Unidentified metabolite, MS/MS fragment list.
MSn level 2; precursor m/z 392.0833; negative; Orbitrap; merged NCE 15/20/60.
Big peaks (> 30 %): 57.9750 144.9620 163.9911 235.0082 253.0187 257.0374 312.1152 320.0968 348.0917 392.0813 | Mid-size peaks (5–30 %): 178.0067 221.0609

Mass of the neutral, [M-H]- basis: 392.0833 + 1.0073 = 393.0906 Da
85 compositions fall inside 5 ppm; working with C18H20ClN3O3S (-2.1 ppm; RDBE 10).
Annotated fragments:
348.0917 C17H19ClN3OS-, loss of carbon dioxide (CO2)
320.0968 C16H19ClN3S-, loss of C2O3
312.1152 C17H18N3OS-, loss of CHClO2
144.9620 C4H2ClN2S-, loss of C14H17NO3
Fragment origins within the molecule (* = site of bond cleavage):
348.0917 *C(CC(C)C)NC(=O)c1nc(SCc2ccccc2)ncc1Cl
312.1152 *c1cnc(SCc2ccccc2)nc1C(=O)NC(*)CC(C)C
144.9620 *Sc1ncc(Cl)c(*)n1
The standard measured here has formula C18H20ClN3O3S and structure CC(C)CC(NC(=O)c1nc(SCc2ccccc2)ncc1Cl)C(=O)O.
What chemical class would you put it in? Carboxylic acids and derivatives / Amino acids, peptides, and analogues
